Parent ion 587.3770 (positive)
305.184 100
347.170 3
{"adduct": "[2M+Na]+", "formula": "C15H26N2O3", "instrument": "Bruker timsTOF Pro 2", "collision_energy": "20 eV", "ccs": "244.6"}
